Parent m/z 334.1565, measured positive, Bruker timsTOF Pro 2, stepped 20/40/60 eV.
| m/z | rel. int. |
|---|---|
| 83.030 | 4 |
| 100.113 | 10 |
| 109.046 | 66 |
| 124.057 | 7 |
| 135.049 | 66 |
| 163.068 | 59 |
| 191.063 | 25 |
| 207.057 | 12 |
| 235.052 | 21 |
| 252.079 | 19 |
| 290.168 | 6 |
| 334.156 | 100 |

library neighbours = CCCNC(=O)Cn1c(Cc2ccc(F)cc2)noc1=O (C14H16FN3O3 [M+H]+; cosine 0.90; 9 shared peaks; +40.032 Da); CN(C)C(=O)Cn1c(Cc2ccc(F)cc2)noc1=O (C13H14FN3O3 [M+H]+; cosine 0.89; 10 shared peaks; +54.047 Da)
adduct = [M+H]+
formula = C17H20FN3O3
fragments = 191.063 C10H8FN2O+, 163.068 C9H8FN2+, 109.046 C7H6F+
diagnostic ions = 109.046 = fluorobenzyl
rdbe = 9
smiles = C1CCCC(C)N1C(=O)Cn1c(Cc2ccc(F)cc2)noc1=O
